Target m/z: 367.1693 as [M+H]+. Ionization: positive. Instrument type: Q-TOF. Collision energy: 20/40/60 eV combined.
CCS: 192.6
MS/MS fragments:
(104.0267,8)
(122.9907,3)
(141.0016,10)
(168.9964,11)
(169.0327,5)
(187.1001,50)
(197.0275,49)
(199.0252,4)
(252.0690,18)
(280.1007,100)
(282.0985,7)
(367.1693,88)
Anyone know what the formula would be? C18H26N2O4S. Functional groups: amide; tertiary amine; benzene ring; morpholine; pyrrolidine. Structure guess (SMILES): CCS(=O)(=O)c1cccc(C(=O)N2CCCC2CN2CCOCC2)c1.
